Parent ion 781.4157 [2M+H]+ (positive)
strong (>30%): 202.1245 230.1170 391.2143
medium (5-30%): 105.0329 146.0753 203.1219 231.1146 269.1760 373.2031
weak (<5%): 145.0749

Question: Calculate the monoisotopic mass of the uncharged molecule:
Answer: 390.2056
Question: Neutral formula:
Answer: C23H26N4O2
Question: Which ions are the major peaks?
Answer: 391.2143 C23H27N4O2+, 230.1170 C14H16NO2+, 202.1245 C13H16NO+
Question: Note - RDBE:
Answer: 13
Question: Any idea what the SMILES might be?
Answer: c12ccc(CCNC(=O)C3(C)CCCN(C(=O)c4ccccc4)C3)cc1[nH]nc2
Question: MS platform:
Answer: Bruker timsTOF Pro 2
Question: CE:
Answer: 60 eV
Question: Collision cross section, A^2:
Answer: 266.4
